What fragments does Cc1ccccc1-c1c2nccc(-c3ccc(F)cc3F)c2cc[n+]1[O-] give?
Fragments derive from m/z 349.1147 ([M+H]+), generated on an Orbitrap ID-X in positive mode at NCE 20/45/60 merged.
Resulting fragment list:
[ion at 91.0538, 3 (C7H7+); ion at 317.0884, 19 (C20H11F2N2+); ion at 330.0969, 4 (C21H12F2N2+); ion at 331.1041, 100 (C21H13F2N2+); ion at 332.1119, 36 (C21H14F2N2+); ion at 349.1144, 96 (C21H15F2N2O+)]
